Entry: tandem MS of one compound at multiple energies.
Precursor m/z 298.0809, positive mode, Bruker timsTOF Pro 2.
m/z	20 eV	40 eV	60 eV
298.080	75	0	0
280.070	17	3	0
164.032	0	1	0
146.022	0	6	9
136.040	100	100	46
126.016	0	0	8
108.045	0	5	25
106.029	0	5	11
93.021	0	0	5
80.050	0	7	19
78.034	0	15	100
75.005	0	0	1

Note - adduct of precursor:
[M+H]+
Chemical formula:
C13H10F3N3O2
Inferred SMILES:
COc1ncccc1C(=O)Nc1cc(C(F)(F)F)ccn1
